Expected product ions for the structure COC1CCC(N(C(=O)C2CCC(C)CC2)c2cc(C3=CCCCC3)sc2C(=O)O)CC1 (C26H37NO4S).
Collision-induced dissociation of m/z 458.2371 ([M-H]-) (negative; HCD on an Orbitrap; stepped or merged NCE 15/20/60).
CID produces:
mz: [290.1573, 414.2452, 204.0844, 178.0690, 258.1310]
I: [100, 38, 37, 14, 3]
